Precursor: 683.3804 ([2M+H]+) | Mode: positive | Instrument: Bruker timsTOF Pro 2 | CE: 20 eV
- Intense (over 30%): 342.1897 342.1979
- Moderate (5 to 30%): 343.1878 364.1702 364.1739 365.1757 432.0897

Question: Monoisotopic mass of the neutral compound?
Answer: 341.1852
Question: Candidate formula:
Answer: C18H23N5O2
Question: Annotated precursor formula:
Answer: C36H47N10O4+
Question: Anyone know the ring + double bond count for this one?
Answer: 10
